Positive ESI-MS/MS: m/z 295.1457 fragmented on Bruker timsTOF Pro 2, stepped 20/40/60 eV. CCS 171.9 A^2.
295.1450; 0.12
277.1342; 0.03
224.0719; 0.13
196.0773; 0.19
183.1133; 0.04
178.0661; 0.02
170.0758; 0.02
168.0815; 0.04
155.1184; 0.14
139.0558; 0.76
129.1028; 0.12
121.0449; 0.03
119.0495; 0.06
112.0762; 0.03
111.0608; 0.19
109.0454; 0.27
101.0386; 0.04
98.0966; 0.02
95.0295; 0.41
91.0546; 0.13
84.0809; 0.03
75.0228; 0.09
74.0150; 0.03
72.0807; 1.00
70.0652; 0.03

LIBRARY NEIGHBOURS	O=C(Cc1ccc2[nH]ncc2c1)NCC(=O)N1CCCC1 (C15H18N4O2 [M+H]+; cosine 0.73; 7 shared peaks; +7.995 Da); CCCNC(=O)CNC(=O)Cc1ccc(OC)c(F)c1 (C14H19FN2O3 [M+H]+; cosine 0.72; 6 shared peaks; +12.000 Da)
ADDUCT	[M+H]+
NEUTRAL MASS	294.1380
FORMULA	C15H19FN2O3
FRAGMENTS	196.0773 C10H11FNO2+, 139.0558 C8H8FO+, 109.0454 C7H6F+, 95.0295 C6H4F+, 72.0807 C4H10N+
SMILES	CC(Oc1cccc(F)c1)C(=O)NCC(=O)N1CCCC1
